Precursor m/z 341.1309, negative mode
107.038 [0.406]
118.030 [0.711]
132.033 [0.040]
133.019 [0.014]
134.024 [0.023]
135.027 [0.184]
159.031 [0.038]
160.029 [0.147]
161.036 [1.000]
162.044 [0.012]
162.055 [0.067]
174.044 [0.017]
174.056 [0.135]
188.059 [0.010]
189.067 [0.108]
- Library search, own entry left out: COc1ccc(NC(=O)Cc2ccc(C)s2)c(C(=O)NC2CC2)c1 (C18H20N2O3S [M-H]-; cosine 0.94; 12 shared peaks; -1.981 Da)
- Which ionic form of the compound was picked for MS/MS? [M-H]-
- Chemical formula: C19H19FN2O3
- What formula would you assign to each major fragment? 189.067 C10H9N2O2-; 174.056 C10H8NO2-; 162.055 C9H8NO2-; 161.036 C8H5N2O2-; 118.030 C7H4NO-
- Propose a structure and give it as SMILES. COc1ccc(NC(=O)Cc2ccc(F)cc2)c(C(=O)NC2CC2)c1
- Molecule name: N-cyclopropyl-2-[2-(4-fluorophenyl)acetamido]-5-methoxybenzamide
- Instrument: Bruker timsTOF Pro 2
- Energy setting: 60 eV
- Collision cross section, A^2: 185.1
